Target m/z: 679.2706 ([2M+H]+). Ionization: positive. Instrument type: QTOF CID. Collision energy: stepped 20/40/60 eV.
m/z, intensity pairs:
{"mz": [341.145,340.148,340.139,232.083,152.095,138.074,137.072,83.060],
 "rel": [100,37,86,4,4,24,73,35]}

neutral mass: 339.1331
formula: C17H17N5O3
precursor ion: C34H35N10O6+
groups: carboxylic acid; amide; benzene ring; pyrazole
smiles: Cc1cnn(CCC(=O)Nc2cccc(-n3ccc(C(=O)O)n3)c2)c1
